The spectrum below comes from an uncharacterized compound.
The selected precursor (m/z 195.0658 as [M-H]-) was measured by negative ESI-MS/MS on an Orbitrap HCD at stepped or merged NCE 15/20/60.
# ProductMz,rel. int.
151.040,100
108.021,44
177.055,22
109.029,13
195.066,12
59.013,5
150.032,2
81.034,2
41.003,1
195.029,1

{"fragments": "177.055 C10H9O3-; 151.040 C8H7O3-; 108.021 C6H4O2-", "neutral_losses": "H2O (water) to 177.055", "formula": "C10H12O4", "class": "Organooxygen compounds / Carbonyl compounds", "groups": "ketone; phenol; alcohol; benzene ring", "smiles": "CC(O)CC(=O)c1cc(O)ccc1O"}
